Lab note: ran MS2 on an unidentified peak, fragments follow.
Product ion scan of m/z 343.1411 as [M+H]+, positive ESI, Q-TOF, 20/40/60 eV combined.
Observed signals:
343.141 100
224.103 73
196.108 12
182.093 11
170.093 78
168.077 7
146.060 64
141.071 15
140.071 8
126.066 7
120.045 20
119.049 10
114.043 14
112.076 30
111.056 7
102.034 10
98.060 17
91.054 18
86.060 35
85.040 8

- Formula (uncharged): C17H18N4O4
- In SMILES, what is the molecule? Cc1nnc(C2CN(C(=O)C(C)Oc3ccccc3C#N)CCO2)o1
